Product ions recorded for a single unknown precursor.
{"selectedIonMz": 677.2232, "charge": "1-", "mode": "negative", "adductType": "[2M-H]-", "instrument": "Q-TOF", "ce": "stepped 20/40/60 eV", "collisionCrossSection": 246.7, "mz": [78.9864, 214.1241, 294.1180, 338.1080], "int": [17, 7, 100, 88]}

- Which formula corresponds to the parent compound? C16H21NO5S
- Tentative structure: CS(=O)(=O)Cc1ccccc1CNC(=O)C1(C(=O)O)CCCC1
- Can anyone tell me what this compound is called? 1-({[2-(methanesulfonylmethyl)phenyl]methyl}carbamoyl)cyclopentane-1-carboxylic acid
